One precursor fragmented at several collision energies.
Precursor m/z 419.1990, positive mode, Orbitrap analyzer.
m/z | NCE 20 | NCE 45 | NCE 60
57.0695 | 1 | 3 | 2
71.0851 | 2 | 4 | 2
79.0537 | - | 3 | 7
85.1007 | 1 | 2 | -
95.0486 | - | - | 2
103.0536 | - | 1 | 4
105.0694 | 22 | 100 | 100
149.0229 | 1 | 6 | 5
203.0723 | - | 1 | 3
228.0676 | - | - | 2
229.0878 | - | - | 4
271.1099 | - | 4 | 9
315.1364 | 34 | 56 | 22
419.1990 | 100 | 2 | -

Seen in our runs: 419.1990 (C23H24FN6O+) tops the low-energy scan, 105.0694 (C8H9+) tops the high-energy scan.
- Which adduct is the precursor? [M+H]+
- What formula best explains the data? C23H23FN6O
- Assigned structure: CC(Nc1nc(N2CCOCC2)c2cnn(-c3ccc(F)cc3)c2n1)c1ccccc1
